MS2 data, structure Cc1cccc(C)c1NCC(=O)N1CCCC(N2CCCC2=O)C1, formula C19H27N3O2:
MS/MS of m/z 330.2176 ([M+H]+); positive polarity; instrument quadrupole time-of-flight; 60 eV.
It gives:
# HIGH, >30%
84.081 [C5H10N+], 105.070 [C8H9+], 134.097 [C9H12N+]
# MID, 5-30%
77.039 [C6H5+], 79.055 [C6H7+], 103.054 [C8H7+]
# LOW, <5%
86.060 [C4H8NO+], 91.055 [C7H7+], 107.085 [C8H11+], 119.073 [C8H9N+], 121.088 [C8H11N+], 132.081 [C9H10N+], 169.134 [C9H17N2O+]
Ion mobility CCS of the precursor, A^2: 177.6
